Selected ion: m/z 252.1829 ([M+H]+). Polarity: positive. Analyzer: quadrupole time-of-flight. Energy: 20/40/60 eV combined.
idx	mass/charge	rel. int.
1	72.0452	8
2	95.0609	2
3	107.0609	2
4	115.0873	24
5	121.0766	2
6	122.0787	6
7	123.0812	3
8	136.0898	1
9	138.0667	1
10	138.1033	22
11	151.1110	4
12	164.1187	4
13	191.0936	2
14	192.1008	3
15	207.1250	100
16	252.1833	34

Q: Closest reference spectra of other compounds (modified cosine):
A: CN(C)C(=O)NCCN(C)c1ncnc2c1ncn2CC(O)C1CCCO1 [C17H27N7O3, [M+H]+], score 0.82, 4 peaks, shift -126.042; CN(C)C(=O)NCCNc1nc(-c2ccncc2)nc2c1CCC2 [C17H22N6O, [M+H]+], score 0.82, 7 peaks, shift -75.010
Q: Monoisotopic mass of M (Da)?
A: 251.1746
Q: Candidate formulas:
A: C9H22FN5O2 (-0.5 ppm), C11H26ClN3O (-3.3 ppm), C12H21N5O (+4.0 ppm); 6 CHNOPSFCl formulas within 10 ppm
Q: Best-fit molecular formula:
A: C12H21N5O
Q: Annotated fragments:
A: 207.1250 C10H15N4O+; 138.1033 C7H12N3+; 115.0873 C5H11N2O+
Q: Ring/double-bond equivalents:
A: 5
Q: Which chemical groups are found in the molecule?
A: urea; pyrimidine
Q: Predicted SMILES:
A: CC(C)c1nccc(NCCNC(=O)N(C)C)n1
